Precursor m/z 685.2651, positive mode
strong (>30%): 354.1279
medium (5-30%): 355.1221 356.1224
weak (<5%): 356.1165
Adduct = [2M+Na]+
Formula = C14H25N3O2S2
Precursor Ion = C28H50N6NaO4S4+
Fragments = 354.1279 C14H25N3NaO2S2+
Instrument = Bruker timsTOF Pro 2
Collision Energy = 20 eV
Ccs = 260.0
